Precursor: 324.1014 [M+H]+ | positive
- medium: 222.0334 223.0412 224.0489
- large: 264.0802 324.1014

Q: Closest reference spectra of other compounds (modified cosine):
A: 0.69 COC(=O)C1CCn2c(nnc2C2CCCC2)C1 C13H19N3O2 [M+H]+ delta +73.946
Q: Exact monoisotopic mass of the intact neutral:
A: 323.0940
Q: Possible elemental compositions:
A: C14H17N3O4S (+0.5 ppm), C13H15FN5O2P (-1.9 ppm), C14H15ClFN5O (-2.5 ppm); 35 CHNOPSFCl formulas within 5 ppm
Q: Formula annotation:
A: C14H17N3O4S
Q: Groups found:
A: ester; methoxy; thioether; pyridine; pyrimidine
Q: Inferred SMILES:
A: CCC(Sc1ccnc2c1c(=O)n(C)c(=O)n2C)C(=O)OC
Q: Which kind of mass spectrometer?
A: Orbitrap ID-X
Q: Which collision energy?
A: NCE 20%
